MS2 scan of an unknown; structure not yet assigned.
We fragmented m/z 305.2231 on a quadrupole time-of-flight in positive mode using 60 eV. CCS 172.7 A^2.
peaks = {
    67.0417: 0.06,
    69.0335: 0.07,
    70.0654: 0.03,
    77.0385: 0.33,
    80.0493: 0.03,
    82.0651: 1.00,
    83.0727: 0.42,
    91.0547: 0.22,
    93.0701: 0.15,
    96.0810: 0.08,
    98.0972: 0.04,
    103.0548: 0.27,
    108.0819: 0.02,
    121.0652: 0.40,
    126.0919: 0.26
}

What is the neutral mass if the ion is [M+H]+? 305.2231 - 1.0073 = 304.2158 Da.
Got 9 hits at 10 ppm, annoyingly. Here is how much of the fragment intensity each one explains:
C15H29FN2O3 -1.3 ppm, 58%
C18H28N2O2 +2.5 ppm, 100%
C13H29ClN6 +5.3 ppm, 62%
C11H25FN8O +7.5 ppm, 64%
C15H32N2O2S -8.6 ppm, 58%
Best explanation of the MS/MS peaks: C18H28N2O2 (+2.5 ppm, RDBE 6).
Can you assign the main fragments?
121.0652 C8H9O+, loss of C10H20N2O
103.0548 C8H7+, loss of C10H22N2O2
83.0727 C5H9N+, loss of C13H20NO2
82.0651 C5H8N+, loss of C13H21NO2
77.0385 C6H5+, loss of C12H24N2O2; phenyl
These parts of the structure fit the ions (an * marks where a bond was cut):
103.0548 *CCc1ccc(*)cc1
83.0727 *C1CCN(C)C1
82.0651 *C1CCN(C)C1
77.0385 *c1ccc(*)cc1
In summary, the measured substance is CC(C)Oc1ccc(CCNC(=O)CC2CCN(C)C2)cc1, of composition C18H28N2O2.
